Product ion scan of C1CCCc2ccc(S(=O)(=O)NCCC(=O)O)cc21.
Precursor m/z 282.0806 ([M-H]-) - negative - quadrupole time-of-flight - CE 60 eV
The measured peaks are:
# Dominant
78.973 [HNO2S-], 79.981 [H2NO2S-], 118.066, 144.082, 146.097, 210.059 [C10H12NO2S-]
# Intermediate
63.962 [O2S-], 77.965 [NO2S-], 119.049, 142.067, 147.082
# Minor
61.971 [NOS-], 182.025
